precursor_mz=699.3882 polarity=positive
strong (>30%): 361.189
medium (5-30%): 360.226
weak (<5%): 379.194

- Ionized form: [2M+Na]+
- exact_mass_neutral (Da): 338.1994
- Molecular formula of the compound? C21H26N2O2
- Which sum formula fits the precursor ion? C42H52N4NaO4+
- Instrument: Bruker timsTOF Pro 2
- CE: 40 eV
- CCS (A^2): 264.6
